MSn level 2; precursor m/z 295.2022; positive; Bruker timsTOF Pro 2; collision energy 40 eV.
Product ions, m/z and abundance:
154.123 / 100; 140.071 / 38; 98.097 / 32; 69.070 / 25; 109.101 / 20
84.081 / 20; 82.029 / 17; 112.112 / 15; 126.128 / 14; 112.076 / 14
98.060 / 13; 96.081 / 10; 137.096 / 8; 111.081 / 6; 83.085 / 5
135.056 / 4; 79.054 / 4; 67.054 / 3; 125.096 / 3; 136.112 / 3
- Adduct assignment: [M+H]+
- Lost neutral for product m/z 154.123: C7H11NO2
- Neutral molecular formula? C16H26N2O3
- Contained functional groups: amide; morpholine
- Annotated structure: CC1(C)CCCCN(C(=O)C(=O)N2CC3CCC(C2)O3)C1
